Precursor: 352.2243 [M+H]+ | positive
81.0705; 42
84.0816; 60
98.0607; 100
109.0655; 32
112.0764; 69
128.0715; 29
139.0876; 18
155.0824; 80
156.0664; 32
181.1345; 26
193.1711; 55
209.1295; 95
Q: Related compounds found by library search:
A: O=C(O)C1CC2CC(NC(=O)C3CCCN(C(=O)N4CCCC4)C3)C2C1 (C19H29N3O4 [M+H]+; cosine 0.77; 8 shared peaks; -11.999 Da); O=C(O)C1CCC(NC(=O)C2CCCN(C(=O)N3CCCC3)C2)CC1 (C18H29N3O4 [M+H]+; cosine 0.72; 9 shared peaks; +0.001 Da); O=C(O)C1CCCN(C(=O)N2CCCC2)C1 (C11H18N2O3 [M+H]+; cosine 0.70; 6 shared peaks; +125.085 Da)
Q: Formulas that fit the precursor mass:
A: C11H26F5N7 (+0.1 ppm), C18H35ClFNS (+2.1 ppm), C18H29N3O4 (+3.5 ppm), C17H32F2NO2P (+9.0 ppm); 26 CHNOPSFCl formulas within 10 ppm
Q: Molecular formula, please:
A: C18H29N3O4
Q: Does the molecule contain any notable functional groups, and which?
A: carboxylic acid; amide; urea; piperidine; pyrrolidine
Q: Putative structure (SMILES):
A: O=C(O)C(CNC(=O)C1CCCN(C(=O)N2CCCC2)C1)CC1CC1
Q: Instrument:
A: Bruker timsTOF Pro 2
Q: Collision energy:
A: 40 eV
Q: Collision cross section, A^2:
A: 188.6
